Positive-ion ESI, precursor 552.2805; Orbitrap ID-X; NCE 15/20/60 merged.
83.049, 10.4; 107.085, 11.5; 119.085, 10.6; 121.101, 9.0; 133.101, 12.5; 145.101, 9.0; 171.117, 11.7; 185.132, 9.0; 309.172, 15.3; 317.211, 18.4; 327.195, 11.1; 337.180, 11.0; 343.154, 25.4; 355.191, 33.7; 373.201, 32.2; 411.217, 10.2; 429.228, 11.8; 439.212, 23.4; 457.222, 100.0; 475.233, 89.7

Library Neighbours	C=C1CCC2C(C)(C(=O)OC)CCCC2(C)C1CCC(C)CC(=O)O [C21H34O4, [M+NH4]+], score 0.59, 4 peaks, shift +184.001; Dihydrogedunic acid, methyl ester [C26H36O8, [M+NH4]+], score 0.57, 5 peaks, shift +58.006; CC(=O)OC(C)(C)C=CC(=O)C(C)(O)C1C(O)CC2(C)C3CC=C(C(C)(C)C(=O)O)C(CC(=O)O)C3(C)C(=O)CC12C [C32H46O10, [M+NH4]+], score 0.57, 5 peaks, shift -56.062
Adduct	[M+NH4]+
Formula	C28H38O10
Fragments	475.233 C26H35O8+; 457.222 C26H33O7+; 373.201 C22H29O5+; 355.191 C22H27O4+; 343.154 C20H23O5+
Rdbe	10
Groups	ester, lactone, ketone, alcohol, methoxy
Smiles	C=C1CC2C3(C)C(O)CC(=O)C(C)(C)C3C(O)C(OC(C)=O)C2(C)C2C(=O)OC(C)(C(=O)OC)C(=O)C12C
